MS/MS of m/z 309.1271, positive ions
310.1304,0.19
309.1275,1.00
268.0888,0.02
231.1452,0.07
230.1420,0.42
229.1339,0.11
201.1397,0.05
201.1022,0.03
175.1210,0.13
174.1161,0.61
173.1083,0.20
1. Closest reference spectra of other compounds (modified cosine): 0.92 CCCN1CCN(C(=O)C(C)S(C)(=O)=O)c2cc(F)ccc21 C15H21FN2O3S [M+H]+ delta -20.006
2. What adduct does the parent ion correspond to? [M+H]+
3. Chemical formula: C15H20N2O3S
4. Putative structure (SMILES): N1(C2CC2)CCN(C(=O)C(C)S(C)(=O)=O)c2ccccc21
5. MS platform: Bruker timsTOF Pro 2
6. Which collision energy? 20 eV
7. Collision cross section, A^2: 163.6
